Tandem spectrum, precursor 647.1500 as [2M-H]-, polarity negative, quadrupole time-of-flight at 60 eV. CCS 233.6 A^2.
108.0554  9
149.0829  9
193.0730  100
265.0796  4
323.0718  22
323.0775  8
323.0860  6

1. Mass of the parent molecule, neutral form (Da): 324.0789
2. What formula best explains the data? C14H14ClFN4O2
3. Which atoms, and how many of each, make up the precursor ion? C28H27Cl2F2N8O4-
4. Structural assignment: O=C(NCC1CCC(c2ncn[nH]2)O1)c1c(F)cccc1Cl
